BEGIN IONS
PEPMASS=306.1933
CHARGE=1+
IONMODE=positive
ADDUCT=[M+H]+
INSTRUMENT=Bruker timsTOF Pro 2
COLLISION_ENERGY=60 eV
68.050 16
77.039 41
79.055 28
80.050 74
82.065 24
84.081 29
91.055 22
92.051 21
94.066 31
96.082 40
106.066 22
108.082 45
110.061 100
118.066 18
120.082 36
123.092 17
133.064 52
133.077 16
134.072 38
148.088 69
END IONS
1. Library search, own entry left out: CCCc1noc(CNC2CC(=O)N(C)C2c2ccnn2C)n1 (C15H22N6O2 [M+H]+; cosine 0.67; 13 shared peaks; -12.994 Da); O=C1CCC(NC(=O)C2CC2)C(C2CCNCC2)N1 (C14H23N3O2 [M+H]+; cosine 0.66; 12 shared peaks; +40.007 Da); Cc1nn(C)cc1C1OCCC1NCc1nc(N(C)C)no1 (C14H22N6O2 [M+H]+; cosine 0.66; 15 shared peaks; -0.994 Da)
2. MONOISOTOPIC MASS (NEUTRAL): 305.1852
3. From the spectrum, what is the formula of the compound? C15H23N5O2
4. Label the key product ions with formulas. 148.088 C8H10N3+, 110.061 C6H8NO+, 80.050 C5H6N+
5. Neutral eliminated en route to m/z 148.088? C7H14N2O2
6. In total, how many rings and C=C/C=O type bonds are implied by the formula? 7
7. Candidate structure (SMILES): COCc1n[nH]c(C2CCCCN2Cc2nc(C)c(C)o2)n1
